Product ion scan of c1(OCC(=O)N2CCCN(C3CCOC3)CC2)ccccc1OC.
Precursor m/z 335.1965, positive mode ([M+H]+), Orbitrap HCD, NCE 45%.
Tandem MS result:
#1 58.0649 / 42
#2 70.0648 / 20
#3 84.0805 / 21
#4 99.0676 / 49
#5 100.0754 / 100
#6 114.0911 / 29
#7 122.0359 / 39
#8 126.0910 / 37
#9 137.0594 / 98
#10 169.1333 / 23
#11 171.1491 / 46
#12 222.1123 / 50
